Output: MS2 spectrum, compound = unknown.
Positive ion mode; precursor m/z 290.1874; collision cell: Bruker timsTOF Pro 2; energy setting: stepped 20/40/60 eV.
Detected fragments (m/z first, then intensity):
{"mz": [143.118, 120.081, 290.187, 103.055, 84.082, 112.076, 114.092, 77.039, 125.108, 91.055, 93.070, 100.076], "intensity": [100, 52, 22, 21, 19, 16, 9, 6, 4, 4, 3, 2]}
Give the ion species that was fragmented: [M+H]+. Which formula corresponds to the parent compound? C16H23N3O2. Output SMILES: CNC(=O)C1CCCN(C(=O)C(N)Cc2ccccc2)C1.
